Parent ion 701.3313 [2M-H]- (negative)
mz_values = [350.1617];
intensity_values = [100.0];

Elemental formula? C19H21N5O2
Give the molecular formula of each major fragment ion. 350.1617 C19H20N5O2-
Instrument: Bruker timsTOF Pro 2
CE: 20 eV
Collision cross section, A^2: 264.3
